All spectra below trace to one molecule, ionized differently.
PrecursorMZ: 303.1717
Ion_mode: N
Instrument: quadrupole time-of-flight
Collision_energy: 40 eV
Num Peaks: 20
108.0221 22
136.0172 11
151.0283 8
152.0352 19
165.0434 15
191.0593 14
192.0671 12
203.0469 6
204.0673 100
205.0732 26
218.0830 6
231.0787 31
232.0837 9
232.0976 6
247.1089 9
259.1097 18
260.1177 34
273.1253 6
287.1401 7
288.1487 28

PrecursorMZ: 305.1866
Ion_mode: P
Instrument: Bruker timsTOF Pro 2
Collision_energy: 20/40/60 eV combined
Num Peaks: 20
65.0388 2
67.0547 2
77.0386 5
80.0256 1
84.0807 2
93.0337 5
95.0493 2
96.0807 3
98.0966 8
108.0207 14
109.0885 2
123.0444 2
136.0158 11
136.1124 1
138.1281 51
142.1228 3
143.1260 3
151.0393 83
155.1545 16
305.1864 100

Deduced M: 304.1790 from 303.1717 as [M-H]-, 304.1793 from 305.1866 as [M+H]+.
Formula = C17H24N2O3
Fragments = from the [M+H]+ precursor, 155.1545 C9H19N2+, 151.0393 C8H7O3+, 138.1281 C9H16N+, 136.0158 C7H4O3+, 108.0207 C6H4O2+
Smiles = COc1cccc(C(=O)NCC2CCN(C3CC3)CC2)c1O
Name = N-[(1-cyclopropylpiperidin-4-yl)methyl]-2-hydroxy-3-methoxybenzamide
